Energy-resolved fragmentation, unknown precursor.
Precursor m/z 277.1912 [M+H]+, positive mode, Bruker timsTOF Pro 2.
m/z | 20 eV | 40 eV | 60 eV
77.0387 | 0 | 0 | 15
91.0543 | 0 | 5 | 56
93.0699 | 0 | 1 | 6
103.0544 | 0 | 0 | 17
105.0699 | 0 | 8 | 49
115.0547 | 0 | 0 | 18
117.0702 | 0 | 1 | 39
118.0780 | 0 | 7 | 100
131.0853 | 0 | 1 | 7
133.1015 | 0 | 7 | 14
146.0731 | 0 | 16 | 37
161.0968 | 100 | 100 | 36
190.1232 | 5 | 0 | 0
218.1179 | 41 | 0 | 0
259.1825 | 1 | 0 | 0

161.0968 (C11H13O+) rules the low-energy spectrum, and 118.0780 (C9H10+) rules the high-energy one.
fragments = 218.1179 C13H16NO2+; 161.0968 C11H13O+; 146.0731 C10H10O+; 133.1015 C10H13+; 118.0780 C9H10+; 117.0702 C9H9+; 115.0547 C9H7+; 77.0387 C6H5+
formula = C16H24N2O2
name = 2-[(4-tert-butylphenyl)formamido]-N-propylacetamide
smiles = CCCNC(=O)CNC(=O)c1ccc(C(C)(C)C)cc1
